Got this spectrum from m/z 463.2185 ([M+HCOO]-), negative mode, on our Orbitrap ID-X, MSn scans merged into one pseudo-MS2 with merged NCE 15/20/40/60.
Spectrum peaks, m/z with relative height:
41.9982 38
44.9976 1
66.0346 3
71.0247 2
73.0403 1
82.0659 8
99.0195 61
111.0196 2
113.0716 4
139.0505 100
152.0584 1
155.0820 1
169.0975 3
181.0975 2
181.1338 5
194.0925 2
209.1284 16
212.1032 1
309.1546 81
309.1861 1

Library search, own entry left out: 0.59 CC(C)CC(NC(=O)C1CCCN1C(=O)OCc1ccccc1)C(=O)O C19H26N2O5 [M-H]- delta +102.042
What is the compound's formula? C21H30N4O5
Peak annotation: 139.0505 C6H7N2O2-; 99.0195 C3H3N2O2-; 41.9982 CNO-
Are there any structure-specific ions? 41.9982 = cyanate
Assigned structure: CC(C)CC(NC(=O)C1CCCN1C(=O)OCc1ccccc1)C(=O)NCC(N)=O
Give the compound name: Z-Pro-leu-gly-NH2
